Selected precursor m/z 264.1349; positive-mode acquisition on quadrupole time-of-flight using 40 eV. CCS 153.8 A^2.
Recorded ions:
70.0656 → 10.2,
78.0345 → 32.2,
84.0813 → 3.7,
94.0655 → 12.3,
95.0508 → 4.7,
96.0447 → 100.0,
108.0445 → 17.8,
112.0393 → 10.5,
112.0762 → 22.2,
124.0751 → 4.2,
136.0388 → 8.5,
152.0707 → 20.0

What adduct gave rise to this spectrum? [M+H]+. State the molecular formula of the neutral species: C13H17N3O3. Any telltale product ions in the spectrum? 84.0813 = tetrahydropyridinium (piperidine type). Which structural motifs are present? amide, lactam, pyridine. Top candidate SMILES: C1(=O)CCC(NC(=O)COc2cccnc2)C(C)N1.
